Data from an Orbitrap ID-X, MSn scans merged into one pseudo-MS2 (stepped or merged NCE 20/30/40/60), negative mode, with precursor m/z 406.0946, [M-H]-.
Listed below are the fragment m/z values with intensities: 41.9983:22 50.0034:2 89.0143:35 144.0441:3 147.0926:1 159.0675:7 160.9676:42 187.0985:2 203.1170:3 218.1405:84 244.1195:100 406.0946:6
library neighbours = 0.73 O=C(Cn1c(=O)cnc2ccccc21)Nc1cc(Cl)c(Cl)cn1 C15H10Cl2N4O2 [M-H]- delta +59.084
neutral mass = 407.1028
candidate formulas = C14H23FN5O2PS2 (+1.0 ppm), C20H17ClF3N3O (+1.6 ppm), C17H19Cl2N7O (-2.3 ppm), C10H17F4N7O4S (+4.9 ppm); 88 CHNOPSFCl formulas within 5 ppm
formula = C17H19Cl2N7O
diagnostic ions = 41.9983 = cyanate
groups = urea; pyridine; pyrazole; aryl chloride
smiles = Cc1nn(C)c2nc(NNC(=O)Nc3cc(Cl)nc(Cl)c3)cc(C(C)C)c12
